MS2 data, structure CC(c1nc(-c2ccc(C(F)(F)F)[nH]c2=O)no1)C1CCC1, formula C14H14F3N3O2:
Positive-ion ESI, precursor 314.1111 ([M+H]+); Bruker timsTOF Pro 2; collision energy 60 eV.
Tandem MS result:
64.019|0.02, 79.054|0.06, 81.069|0.07 <C6H9+>, 83.086|0.11 <C6H11+>, 102.015|0.07, 114.016|0.46 <C5H2F2N+>, 119.025|0.03, 121.016|0.02, 141.027|1.00, 156.038|0.06, 169.021|0.06, 184.032|0.25 <C7H4F2N3O+>, 189.028|0.02
CCS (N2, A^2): 166.9
